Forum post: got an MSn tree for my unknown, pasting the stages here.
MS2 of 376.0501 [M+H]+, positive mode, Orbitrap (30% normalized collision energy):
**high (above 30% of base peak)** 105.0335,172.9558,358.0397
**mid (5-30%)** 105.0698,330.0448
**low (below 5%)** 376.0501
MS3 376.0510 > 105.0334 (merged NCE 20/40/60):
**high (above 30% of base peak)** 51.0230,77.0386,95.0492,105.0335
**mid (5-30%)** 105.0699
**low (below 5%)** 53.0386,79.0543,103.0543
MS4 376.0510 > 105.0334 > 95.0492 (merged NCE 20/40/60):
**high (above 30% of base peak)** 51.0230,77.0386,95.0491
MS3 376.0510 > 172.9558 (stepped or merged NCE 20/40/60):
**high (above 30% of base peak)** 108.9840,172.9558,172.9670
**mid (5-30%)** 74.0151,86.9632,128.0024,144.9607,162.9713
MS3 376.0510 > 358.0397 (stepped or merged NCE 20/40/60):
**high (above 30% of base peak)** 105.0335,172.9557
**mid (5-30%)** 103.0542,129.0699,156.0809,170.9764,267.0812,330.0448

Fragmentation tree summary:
C19H16Cl2NO3+ -(H2O)-> C19H14Cl2NO2+
{"formula": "C19H15Cl2NO3", "smiles": "O=C(O)CCCc1nc(-c2ccc(Cl)c(Cl)c2)c(-c2ccccc2)o1"}
